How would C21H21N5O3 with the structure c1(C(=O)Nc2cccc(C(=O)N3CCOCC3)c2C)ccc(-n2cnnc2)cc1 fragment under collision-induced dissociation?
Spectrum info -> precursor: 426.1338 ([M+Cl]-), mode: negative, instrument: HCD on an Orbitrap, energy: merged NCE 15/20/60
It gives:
mz <- c(390.157, 117.046, 68.025, 380.079, 44.998)
intensity <- c(100, 84, 15, 10, 9)
